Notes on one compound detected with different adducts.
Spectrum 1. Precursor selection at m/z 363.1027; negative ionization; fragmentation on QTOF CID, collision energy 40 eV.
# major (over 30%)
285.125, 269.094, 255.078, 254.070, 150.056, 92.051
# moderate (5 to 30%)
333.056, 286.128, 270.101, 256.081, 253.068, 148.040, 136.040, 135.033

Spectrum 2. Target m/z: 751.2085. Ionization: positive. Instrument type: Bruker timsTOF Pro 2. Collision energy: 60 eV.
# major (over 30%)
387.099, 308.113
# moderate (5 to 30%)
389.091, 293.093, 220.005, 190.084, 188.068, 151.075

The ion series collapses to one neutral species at 364.1100 from 363.1027 as [M-H]-; 364.1096 from 751.2085 as [2M+Na]+.
Q: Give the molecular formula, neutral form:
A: C17H20N2O5S
Q: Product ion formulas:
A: from the [M-H]- precursor, 333.056 C15H13N2O5S-, 285.125 C16H17N2O3-, 269.094 C15H13N2O3-, 150.056 C8H8NO2-, 92.051 C6H6N-
Q: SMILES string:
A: COc1ccc(CNC(=O)c2ccccc2NS(C)(=O)=O)cc1OC
